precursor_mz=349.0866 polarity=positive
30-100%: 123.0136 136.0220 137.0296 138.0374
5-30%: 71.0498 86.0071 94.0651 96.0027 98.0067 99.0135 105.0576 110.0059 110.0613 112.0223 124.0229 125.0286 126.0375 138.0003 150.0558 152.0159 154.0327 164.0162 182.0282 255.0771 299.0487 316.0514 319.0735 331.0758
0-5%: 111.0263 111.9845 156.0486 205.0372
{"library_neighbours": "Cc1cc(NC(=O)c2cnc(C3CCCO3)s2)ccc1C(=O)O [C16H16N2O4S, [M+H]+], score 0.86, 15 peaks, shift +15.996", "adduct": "[M+H]+", "neutral_mass": "348.0780", "formula": "C16H16N2O5S", "fragments": "138.0374 C7H8NS+; 137.0296 C7H7NS+; 123.0136 C6H5NS+", "rdbe": "10", "smiles": "COc1cc(C(=O)O)ccc1NC(=O)c1cnc(C2CCCO2)s1", "instrument": "Bruker timsTOF Pro 2", "collision_energy": "40 eV", "ccs": "187.9"}
